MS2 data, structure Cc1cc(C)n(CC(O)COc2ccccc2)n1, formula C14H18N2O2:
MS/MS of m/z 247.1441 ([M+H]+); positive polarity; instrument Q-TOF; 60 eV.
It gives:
109.0764 100 C6H9N2+
103.0544 10 C8H7+
97.0765 16 C5H9N2+
95.0603 8 C5H7N2+
82.0652 12
79.0541 15 C6H7+
77.0385 73 C6H5+
